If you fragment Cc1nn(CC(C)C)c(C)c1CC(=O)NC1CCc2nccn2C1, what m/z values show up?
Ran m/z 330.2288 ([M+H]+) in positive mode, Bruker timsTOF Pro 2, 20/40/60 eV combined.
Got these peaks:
81.0450 3
82.0525 4
95.0611 7
106.0530 4
109.0768 40
119.0611 4
121.0768 24
138.1032 6
139.0874 8
165.1393 27
274.1665 4
330.2292 100
Collision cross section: 185.3
